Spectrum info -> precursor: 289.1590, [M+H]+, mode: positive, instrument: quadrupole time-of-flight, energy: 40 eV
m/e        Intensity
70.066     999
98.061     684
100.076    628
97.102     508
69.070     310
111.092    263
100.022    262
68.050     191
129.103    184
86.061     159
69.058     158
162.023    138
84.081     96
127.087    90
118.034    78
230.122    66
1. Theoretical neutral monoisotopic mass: 288.1508
2. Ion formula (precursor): C13H25N2O3S+
3. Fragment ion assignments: 111.092 C6H11N2+, 100.076 C5H10NO+, 100.022 C4H6NS+, 98.061 C5H8NO+, 97.102 C7H13+, 70.066 C4H8N+, 69.070 C5H9+, 68.050 C4H6N+
4. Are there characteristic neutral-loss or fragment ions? 70.066 = pyrrolinium (proline/pyrrolidine immonium)
5. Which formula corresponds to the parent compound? C13H24N2O3S
6. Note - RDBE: 3
7. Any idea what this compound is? 1-(2-cyclopentylethanesulfonyl)-N-methylpyrrolidine-3-carboxamide
8. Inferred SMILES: S(=O)(=O)(CCC1CCCC1)N1CCC(C(=O)NC)C1
